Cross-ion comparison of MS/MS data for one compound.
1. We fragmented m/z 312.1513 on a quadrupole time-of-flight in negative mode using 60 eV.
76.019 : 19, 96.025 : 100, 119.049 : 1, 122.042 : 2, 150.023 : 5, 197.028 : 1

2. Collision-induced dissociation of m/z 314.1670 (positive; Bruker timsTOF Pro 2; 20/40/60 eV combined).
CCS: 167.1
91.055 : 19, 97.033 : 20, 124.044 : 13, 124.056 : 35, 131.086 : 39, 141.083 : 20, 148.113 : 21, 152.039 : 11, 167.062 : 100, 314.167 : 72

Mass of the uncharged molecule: 313.1586 from 312.1513 as [M-H]-; 313.1597 from 314.1670 as [M+H]+.
Predicted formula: C18H20FN3O. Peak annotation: from the [M-H]- precursor, 96.025 C5H3FN-, 76.019 C5H2N-. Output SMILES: CC(NC(=O)NCC1CC1c1ccccc1)c1cncc(F)c1. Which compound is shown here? 1-[(1S)-1-(5-fluoropyridin-3-yl)ethyl]-3-{[(1RS,2RS)-2-phenylcyclopropyl]methyl}urea.
